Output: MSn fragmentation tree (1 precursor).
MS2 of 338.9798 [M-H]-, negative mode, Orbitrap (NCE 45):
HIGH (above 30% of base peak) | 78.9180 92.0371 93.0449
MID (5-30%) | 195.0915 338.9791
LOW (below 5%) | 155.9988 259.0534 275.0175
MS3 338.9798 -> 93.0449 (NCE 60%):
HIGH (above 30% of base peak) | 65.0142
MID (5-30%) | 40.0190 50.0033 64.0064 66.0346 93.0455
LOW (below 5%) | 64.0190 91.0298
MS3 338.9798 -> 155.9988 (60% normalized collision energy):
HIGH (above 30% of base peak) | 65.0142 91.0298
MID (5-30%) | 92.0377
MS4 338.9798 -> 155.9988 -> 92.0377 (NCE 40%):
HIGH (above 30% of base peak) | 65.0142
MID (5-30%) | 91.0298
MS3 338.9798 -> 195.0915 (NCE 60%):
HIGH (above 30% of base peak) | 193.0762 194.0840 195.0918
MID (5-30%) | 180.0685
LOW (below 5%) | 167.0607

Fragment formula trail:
C13H12BrN2O2S- -(C8H7BrO2S)-> C5H5N2-
C13H12BrN2O2S- -(C8H8Br)-> C5H4N2O2S- -(O2S)-> C5H4N2-
Q: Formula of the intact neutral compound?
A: C13H13BrN2O2S
Q: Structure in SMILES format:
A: Cc1cc(Br)c(S(=O)(=O)Nc2ccncc2)cc1C
